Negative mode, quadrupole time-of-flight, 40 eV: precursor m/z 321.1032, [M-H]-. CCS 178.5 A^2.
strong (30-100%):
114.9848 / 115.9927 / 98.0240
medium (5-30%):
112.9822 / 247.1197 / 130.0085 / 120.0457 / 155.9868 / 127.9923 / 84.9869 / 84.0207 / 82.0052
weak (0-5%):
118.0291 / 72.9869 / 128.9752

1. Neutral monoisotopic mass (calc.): 322.1100
2. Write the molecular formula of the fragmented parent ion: C14H17N4O3S-
3. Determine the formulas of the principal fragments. 130.0085 C3H4N3OS-, 115.9927 C2H2N3OS-, 112.9822 C3HN2OS-
4. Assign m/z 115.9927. C2H2N3OS-
5. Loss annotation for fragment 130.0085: C11H13NO2
6. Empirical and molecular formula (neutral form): C14H18N4O3S
7. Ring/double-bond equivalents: 8
8. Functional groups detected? amide, thioether, benzene ring
9. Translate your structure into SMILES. CC(C)Oc1ccc(CNC(=O)CSc2n[nH]c(=O)[nH]2)cc1
